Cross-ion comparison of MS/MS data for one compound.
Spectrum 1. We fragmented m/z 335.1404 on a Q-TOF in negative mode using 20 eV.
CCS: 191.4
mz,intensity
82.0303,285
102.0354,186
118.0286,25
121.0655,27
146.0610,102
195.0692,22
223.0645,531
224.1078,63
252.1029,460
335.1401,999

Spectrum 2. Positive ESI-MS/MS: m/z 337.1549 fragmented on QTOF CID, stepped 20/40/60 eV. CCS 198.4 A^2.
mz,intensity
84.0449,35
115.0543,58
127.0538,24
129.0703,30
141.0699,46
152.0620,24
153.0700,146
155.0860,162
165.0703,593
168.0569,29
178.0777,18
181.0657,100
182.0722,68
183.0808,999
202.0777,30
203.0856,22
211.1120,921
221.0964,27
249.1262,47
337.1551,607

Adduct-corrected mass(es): 336.1477 from 335.1404 as [M-H]-; 336.1476 from 337.1549 as [M+H]+.
{"formula": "C20H20N2O3", "fragments": "from the [M+H]+ precursor, 211.1120 C15H15O+; 183.0808 C13H11O+; 165.0703 C13H9+; 155.0860 C12H11+; 153.0700 C12H9+", "smiles": "CCOc1ccc(C(NC(=O)c2ocnc2C)c2ccccc2)cc1"}
